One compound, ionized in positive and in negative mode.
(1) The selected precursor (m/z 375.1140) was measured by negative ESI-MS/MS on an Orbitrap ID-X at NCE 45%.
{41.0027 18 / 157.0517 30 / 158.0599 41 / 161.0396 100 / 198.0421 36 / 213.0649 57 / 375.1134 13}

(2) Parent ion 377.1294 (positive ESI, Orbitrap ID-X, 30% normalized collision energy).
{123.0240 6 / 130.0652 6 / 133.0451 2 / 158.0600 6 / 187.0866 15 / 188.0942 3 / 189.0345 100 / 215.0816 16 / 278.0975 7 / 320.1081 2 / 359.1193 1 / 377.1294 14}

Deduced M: 376.1213 from 375.1140 as [M-H]-; 376.1221 from 377.1294 as [M+H]+.
FORMULA: C22H17FN2O3
FRAGMENTS: from the [M-H]- precursor, 213.0649 C12H9N2O2-, 198.0421 C11H6N2O2-, 158.0599 C10H8NO-, 41.0027 C2HO-
SMILES: c1(F)ccc(-c2ccc(C(=O)N(C)Cc3cc(=O)[nH]c4ccccc34)o2)cc1
